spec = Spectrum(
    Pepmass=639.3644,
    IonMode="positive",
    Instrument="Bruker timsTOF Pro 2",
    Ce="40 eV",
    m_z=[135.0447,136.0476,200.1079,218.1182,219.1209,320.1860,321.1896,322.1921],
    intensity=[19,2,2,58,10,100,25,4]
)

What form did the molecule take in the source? [2M+H]+. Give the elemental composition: C18H25NO4. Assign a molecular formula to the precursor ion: C36H51N2O8+. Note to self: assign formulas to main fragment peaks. 320.1860 C18H26NO4+, 218.1182 C13H16NO2+, 135.0447 C8H7O2+. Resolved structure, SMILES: O=C(c1cccc(CO)c1)N1CCC(OCC2CCCO2)CC1.
